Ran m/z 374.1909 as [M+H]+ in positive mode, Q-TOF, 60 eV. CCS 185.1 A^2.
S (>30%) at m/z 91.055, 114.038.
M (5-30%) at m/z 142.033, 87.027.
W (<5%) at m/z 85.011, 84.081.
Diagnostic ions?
91.055 = benzyl/tropylium
So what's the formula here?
C20H27N3O2S
What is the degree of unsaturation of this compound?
9
Which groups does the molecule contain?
amide, tertiary amine, benzene ring, thiazole
Translate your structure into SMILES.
Cc1sc(=O)n(CC(=O)N2CCCN(Cc3ccccc3)CC2C)c1C
